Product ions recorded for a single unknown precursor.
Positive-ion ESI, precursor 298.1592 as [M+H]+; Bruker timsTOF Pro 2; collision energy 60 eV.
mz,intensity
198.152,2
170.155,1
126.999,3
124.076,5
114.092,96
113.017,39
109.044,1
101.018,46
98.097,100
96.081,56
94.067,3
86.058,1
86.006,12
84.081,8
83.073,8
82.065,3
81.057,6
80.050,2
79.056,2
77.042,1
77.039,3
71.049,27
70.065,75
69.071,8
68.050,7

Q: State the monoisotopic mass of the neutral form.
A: 297.1511
Q: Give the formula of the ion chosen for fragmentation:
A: C14H24N3O2S+
Q: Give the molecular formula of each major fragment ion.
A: 114.092 C6H12NO+, 101.018 C3H5N2S+, 98.097 C6H12N+, 96.081 C6H10N+, 70.065 C4H8N+
Q: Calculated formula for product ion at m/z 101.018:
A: C3H5N2S+
Q: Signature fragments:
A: 84.081 = tetrahydropyridinium (piperidine type)
Q: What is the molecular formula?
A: C14H23N3O2S
Q: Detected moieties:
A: amide, tertiary amine, piperidine, thiazole
Q: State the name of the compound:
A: 2-[4-(2-methylpropoxy)piperidin-1-yl]-N-(1,3-thiazol-2-yl)acetamide
Q: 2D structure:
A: CC(C)COC1CCN(CC(=O)Nc2nccs2)CC1
